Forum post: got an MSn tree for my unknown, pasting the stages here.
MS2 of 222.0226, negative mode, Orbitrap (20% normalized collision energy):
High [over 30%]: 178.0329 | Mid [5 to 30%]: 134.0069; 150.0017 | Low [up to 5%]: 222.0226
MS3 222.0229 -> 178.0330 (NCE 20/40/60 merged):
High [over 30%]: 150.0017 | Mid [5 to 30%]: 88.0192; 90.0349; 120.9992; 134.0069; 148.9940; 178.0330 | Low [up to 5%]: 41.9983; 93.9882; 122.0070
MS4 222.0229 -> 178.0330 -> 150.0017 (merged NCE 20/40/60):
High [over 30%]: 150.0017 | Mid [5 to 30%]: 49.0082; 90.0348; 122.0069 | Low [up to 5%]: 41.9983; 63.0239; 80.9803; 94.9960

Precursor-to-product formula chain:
C10H8NO3S- -(CO2)-> C9H8NOS- -(C2H4)-> C7H4NOS-
By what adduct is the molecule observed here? [M-H]-. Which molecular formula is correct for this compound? C10H9NO3S. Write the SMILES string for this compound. CCOc1ccnc2sc(C(=O)O)cc12.
